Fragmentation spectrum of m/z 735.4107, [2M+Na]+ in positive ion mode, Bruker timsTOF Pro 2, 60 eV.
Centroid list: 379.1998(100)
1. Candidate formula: C21H28N2O3
2. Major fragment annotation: 379.1998 C21H28N2NaO3+
